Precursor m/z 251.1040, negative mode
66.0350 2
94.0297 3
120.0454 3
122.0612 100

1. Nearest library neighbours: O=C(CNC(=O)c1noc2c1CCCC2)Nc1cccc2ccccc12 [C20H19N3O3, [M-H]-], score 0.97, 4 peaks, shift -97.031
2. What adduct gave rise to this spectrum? [M-H]-
3. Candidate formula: C12H16N2O4
4. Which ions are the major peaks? 122.0612 C7H8NO-, 120.0454 C7H6NO-
5. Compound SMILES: C1CCc2c(C(=O)NCCCC(=O)O)noc2C1
6. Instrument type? Bruker timsTOF Pro 2
7. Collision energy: 20/40/60 eV combined
8. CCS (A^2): 162.8
